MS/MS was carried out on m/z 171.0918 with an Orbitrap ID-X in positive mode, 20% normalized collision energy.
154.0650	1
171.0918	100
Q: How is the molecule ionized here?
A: [M+H]+
Q: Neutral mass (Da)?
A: 170.0844
Q: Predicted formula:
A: C11H10N2
Q: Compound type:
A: Phenylpyridines
Q: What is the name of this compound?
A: 2-Amino-5-phenylpyridine
Q: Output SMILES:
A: c1ccc(-c2ccc(N)nc2)cc1
